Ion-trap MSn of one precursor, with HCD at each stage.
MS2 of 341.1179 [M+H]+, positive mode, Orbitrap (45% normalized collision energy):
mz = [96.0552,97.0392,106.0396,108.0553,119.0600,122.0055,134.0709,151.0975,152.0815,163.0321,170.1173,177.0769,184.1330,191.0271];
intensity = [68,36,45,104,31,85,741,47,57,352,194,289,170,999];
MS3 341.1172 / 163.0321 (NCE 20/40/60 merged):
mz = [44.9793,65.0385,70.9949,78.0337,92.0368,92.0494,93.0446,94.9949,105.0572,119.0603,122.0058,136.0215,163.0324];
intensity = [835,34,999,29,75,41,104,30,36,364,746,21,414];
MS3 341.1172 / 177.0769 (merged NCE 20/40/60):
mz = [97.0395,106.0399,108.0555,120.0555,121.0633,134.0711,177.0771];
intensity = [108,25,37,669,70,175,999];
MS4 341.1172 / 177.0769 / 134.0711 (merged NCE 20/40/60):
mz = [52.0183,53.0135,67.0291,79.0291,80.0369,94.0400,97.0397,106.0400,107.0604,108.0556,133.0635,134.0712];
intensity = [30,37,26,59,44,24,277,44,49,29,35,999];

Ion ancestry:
C16H17N6OS+, minus C8H10N4O gives C8H7N2S+
C16H17N6OS+, minus C8H8N2S gives C8H9N4O+, minus CHNO gives C7H8N3+
FORMULA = C16H16N6OS
SMILES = Cc1nc(-n2cccc2)sc1C(=O)N1CC(Nc2ncccn2)C1
